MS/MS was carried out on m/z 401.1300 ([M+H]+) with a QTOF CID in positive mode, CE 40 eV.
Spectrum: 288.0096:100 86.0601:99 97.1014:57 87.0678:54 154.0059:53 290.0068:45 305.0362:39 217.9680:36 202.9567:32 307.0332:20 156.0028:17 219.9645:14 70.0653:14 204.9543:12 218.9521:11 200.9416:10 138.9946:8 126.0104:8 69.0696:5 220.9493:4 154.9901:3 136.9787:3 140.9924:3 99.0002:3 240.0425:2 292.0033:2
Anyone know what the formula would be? C18H25ClN2O4S. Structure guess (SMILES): CC1CCCCC1NC(=O)c1cc(S(=O)(=O)N2CCOCC2)ccc1Cl.
